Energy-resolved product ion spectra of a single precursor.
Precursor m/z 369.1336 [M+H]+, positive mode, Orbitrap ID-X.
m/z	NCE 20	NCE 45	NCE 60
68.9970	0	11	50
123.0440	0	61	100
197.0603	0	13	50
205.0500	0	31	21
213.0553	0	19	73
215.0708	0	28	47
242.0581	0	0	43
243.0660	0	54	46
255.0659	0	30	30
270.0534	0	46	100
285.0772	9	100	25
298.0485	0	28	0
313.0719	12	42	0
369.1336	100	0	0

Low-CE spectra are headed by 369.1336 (C21H21O6+); high-CE spectra are headed by 270.0534 (C15H10O5+).
1. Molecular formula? C21H20O6
2. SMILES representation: COc1c(CC=C(C)C)c(O)cc2oc(=O)c(-c3ccc(O)cc3O)cc12
3. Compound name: Glycycoumarin
4. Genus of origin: Glycyrrhiza
